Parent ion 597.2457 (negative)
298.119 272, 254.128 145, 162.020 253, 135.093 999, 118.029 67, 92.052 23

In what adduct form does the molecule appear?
[2M-H]-
Deduce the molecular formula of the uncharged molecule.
C16H17N3O3
Structural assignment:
c1(C(C)C)nc(C)ncc1C(=O)Nc1cccc(C(=O)O)c1
Instrument:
Bruker timsTOF Pro 2
Collision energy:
60 eV
Collision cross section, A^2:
250.1
